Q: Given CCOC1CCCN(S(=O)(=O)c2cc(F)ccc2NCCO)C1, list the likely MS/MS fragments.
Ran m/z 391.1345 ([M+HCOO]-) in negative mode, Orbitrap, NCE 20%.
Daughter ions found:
{345.128/0.079 C15H22FN2O4S-,218.029/0.028 C8H9FNO3S-,44.998/1.000}
